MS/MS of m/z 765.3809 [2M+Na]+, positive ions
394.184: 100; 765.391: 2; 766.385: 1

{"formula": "C19H25N5O3", "fragments": "394.184 C19H25N5NaO3+", "instrument": "Bruker timsTOF Pro 2", "collision_energy": "stepped 20/40/60 eV", "ccs": "264.1"}
